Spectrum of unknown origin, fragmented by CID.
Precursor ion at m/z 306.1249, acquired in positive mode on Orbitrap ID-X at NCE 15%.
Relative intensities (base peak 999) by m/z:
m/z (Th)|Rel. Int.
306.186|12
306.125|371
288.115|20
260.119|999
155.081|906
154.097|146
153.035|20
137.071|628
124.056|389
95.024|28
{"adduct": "[M+H]+", "formula": "C15H16FN3O3", "smiles": "CC(C)n1ccc(C(=O)NC(C(=O)O)c2ccccc2F)n1"}
